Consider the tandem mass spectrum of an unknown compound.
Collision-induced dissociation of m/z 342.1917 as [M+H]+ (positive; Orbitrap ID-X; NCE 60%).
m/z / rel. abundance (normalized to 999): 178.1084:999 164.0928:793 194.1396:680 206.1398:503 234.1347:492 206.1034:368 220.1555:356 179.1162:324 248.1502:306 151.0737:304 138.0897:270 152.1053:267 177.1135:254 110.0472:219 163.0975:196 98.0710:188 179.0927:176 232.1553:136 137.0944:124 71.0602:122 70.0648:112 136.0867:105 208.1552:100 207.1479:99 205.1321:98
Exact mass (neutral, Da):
341.1852
What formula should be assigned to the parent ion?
C18H24N5O2+
What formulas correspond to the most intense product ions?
234.1347 C11H16N5O+, 220.1555 C11H18N5+, 206.1398 C10H16N5+, 206.1034 C9H12N5O+, 194.1396 C9H16N5+, 179.1162 C8H13N5+, 178.1084 C8H12N5+, 164.0928 C7H10N5+
Which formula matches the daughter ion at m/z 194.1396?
C9H16N5+
Proposed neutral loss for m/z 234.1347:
C7H8O
What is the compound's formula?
C18H23N5O2
rdbe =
10
Present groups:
amide, aniline nitrogen, benzene ring, pyrrolidine, pyrimidine
Structure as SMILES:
CN(C)c1nc(N2CCCC2)ncc1NC(=O)COc1ccccc1
